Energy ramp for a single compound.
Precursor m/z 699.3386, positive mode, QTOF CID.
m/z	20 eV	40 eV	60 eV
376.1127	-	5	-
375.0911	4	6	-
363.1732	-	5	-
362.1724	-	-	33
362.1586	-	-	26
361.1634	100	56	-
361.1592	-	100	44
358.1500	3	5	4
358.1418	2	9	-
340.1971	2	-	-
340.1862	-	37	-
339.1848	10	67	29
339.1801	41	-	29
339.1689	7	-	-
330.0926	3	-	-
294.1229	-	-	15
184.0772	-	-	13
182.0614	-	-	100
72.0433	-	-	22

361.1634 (C19H22N4NaO2+) dominates at low energy and 182.0614 (C12H8NO+) at high energy.
- Adduct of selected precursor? [2M+Na]+
- Which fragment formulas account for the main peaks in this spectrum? 361.1634 C19H22N4NaO2+; 294.1229 C17H16N3O2+; 184.0772 C12H10NO+; 182.0614 C12H8NO+; 72.0433 C3H6NO+
- Write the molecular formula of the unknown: C19H22N4O2
- Best-matching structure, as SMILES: CN(C)C(=O)N1CCN(C(=O)c2cncc(-c3ccccc3)c2)CC1
